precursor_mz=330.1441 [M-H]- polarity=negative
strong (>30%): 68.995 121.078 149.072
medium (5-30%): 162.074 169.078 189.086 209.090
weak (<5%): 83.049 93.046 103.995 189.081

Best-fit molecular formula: C15H20F3N3O2. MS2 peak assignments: 169.078 C8H10FN2O-, 162.074 C7H10F2NO-, 149.072 C8H9N2O-, 93.046 C5H5N2-, 68.995 CF3-. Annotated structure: Cc1ccc(O)c(CN2CCCC(C(=O)NCC(F)(F)F)C2)n1. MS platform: Bruker timsTOF Pro 2. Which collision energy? 60 eV. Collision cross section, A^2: 182.3.
